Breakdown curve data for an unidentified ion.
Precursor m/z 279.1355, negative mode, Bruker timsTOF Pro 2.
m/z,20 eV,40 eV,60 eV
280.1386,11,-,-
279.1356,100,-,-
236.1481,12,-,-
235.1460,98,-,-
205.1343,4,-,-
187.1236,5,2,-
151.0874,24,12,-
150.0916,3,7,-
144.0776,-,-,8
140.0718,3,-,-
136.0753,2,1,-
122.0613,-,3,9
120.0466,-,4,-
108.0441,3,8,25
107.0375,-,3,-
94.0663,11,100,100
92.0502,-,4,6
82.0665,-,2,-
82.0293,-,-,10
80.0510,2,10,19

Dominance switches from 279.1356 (C14H19N2O4-) to 94.0663 (C6H8N-) across the collision energy range.
Ionization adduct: [M-H]-
Main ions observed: 235.1460 C13H19N2O2-, 151.0874 C8H11N2O-, 108.0441 C6H6NO-, 94.0663 C6H8N-, 80.0510 C5H6N-
From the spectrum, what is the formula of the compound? C14H20N2O4
In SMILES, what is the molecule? Cc1ccc(C(=O)N(CC(=O)O)C2CCOCC2)n1C
